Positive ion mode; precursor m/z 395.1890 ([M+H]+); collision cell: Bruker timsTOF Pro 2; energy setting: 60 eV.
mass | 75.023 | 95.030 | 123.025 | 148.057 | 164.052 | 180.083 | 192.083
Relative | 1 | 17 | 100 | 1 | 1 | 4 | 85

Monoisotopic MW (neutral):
394.1805
Molecular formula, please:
C22H23FN4O2
Fragmentation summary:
192.083 C11H11FNO+; 180.083 C10H11FNO+; 123.025 C7H4FO+; 95.030 C6H4F+
Which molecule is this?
2-{2-[4-(4-fluorobenzoyl)-1,4-diazepan-1-yl]ethyl}-3,4-dihydroquinazolin-4-one
Enter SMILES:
O=C(c1ccc(F)cc1)N1CCCN(CCc2nc3ccccc3c(=O)[nH]2)CC1
